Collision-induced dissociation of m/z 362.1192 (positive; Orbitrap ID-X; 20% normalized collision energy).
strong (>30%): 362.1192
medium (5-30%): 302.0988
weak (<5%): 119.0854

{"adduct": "[M+Na]+", "neutral_mass": "339.1304", "candidate_formulas": "C14H27Cl2N3S (-0.9 ppm), C17H22FNO3S (-1.4 ppm), C12H22F5NO2S (+2.5 ppm); 24 CHNOPSFCl formulas within 5 ppm", "formula": "C17H22FNO3S", "smiles": "CC(=O)OC(C)(C)C(=O)N1CCSC(c2ccccc2F)CC1"}
